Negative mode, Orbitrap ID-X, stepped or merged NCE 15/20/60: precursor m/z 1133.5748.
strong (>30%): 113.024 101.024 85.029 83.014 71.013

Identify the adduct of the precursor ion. [M+HCOO]-
Candidate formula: C54H88O22
Predicted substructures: alcohol; glycoside
Annotated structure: C1(O)CC2(C)C3(C)CCC4C(C)(CO)C(OC5OC(CO)C(O)C(OC6OC(CO)C(OC7OC(C)C(O)C(O)C7O)C(O)C6O)C5OC5OC(C)C(O)C(O)C5O)CCC4(C)C3C=CC23OCC12CCC(C)(C)CC23
